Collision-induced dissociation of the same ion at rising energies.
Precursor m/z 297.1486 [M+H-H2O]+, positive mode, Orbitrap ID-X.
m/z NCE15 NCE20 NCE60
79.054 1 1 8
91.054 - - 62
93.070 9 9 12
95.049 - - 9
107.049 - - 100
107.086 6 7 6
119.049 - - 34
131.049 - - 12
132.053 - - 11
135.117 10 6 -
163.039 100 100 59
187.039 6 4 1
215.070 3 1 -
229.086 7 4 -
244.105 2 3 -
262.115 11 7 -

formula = C19H22O4
name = Anisocoumarin h
smiles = CC(C)=CC(O)CC(C)=CCOc1ccc2ccc(=O)oc2c1
main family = Rutaceae
